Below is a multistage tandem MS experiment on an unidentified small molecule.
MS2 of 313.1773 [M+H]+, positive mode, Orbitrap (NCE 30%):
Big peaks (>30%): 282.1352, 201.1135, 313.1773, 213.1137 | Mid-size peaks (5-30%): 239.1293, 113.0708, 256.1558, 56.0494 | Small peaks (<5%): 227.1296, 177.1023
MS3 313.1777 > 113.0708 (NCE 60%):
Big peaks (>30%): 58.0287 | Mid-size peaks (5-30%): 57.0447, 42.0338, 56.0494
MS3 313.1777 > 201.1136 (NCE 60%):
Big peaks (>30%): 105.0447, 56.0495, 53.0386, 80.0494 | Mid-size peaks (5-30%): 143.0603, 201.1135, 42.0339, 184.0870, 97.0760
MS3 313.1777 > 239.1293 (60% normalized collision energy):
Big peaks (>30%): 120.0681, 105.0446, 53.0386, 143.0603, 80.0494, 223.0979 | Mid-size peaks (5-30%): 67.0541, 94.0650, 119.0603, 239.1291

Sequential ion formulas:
C16H21N6O+ -(C11H12N4)-> C5H9N2O+
C16H21N6O+ -(C5H8N2O)-> C11H13N4+
C16H21N6O+ -(C2H6N2O)-> C14H15N4+
Question: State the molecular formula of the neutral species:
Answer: C16H20N6O
Question: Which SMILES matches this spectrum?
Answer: CNC(=O)NC1CN(c2nc(-c3ccncc3)nc(C)c2C)C1
